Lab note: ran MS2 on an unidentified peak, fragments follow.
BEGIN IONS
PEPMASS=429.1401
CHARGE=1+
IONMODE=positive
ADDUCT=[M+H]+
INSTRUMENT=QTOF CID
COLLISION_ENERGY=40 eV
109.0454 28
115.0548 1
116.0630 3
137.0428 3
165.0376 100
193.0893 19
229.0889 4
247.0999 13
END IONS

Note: [M+H]+ assumed; M = 429.1401 - 1.0073 = 428.1328 Da.
Formula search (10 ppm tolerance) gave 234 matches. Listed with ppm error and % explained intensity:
C16H25FO12 -0.4 ppm, 100%
C16H16F4N8O2 -1.0 ppm, 100%
C21H21FN4O3S +2.3 ppm, 100%
Coverage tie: C21H21FN4O3S and C16H25FO12. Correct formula C21H21FN4O3S, mass error +2.3 ppm, RDBE 13.
Explaining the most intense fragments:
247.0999 C12H12FN4O+, loss of C9H10O2S
109.0454 C7H6F+, loss of C14H16N4O3S; fluorobenzyl
Fragment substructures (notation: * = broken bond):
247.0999 *CCC(=O)Nc1ncn(Cc2cccc(F)c2)n1
109.0454 *Cc1cccc(F)c1
What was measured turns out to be c1ccc(F)cc1Cn1cnc(NC(=O)CCS(=O)(=O)c2ccc3c(c2)CCC3)n1, i.e. C21H21FN4O3S.
